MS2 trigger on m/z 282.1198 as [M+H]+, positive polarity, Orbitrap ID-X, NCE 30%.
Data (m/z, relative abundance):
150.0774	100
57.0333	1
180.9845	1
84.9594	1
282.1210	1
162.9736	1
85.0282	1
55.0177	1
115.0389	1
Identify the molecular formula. C11H15N5O4
Groups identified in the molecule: alcohol; imidazole; pyrimidine
Identified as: N6-Methyladenosine
Structure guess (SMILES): CNc1ncnc2c1ncn2C1OC(CO)C(O)C1O
